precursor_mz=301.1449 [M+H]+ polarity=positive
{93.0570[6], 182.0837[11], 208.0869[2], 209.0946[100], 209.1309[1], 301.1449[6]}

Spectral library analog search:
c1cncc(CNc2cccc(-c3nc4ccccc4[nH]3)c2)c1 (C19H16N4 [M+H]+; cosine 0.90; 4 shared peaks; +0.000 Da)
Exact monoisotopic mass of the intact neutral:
300.1375
From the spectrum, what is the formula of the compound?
C19H16N4
Please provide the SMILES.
c1cncc(CNc2ccc(-c3cn4ccccc4n3)cc2)c1
Instrument:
Orbitrap ID-X
CE:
45% (normalized)
